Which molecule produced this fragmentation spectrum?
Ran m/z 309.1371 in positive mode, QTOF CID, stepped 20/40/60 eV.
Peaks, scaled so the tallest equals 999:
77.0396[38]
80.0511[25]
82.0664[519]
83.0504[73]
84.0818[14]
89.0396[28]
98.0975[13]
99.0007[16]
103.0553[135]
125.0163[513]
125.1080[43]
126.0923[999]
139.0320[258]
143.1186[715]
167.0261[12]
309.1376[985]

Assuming [M+H]+, subtracting the adduct gives 309.1371 - 1.0073 = 308.1298 Da for the neutral.
formula_candidates=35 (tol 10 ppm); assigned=C16H21ClN2O2; error=+2.2 ppm; rdbe=7
Annotated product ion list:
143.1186 C7H15N2O+, loss of C9H7ClO
139.0320 C8H8Cl+, loss of C8H14N2O2
126.0923 C7H12NO+, loss of C9H10ClNO
125.0163 C7H6Cl+, loss of C9H16N2O2; chlorobenzyl
103.0553 C8H7+, loss of C8H15ClN2O2
83.0504 C5H7O+, loss of C11H15ClN2O
82.0664 C5H8N+, loss of C11H14ClNO2
Proposed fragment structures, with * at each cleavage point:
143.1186 *N1CCC(CC(N)=O)CC1
139.0320 *CCc1ccc(Cl)cc1
125.0163 *Cc1ccc(Cl)cc1
103.0553 *CCc1ccc(*)cc1
Assigned: 2-{1-[3-(4-chlorophenyl)propanoyl]piperidin-4-yl}acetamide / C16H21ClN2O2 / NC(=O)CC1CCN(C(=O)CCc2ccc(Cl)cc2)CC1
